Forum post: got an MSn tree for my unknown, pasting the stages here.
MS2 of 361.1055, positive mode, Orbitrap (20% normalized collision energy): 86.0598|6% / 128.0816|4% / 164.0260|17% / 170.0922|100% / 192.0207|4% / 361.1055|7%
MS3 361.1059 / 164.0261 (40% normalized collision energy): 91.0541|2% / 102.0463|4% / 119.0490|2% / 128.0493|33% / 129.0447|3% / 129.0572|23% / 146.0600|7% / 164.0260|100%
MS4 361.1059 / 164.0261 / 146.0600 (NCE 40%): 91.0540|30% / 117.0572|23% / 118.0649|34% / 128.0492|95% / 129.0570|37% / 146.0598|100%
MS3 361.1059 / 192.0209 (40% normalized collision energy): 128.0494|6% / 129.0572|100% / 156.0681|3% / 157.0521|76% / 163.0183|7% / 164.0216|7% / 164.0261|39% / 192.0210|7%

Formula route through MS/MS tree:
C17H18ClN4O3+, minus C8H11N3O3 gives C9H7ClN+
C17H18ClN4O3+, minus C7H11N3O2 gives C10H7ClNO+
1. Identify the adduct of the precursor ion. [M+H]+
2. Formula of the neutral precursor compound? C17H17ClN4O3
3. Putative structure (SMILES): c1cc(Cl)cc2c(CC(=O)N3CCOC(c4noc(C)n4)C3)c[nH]c12
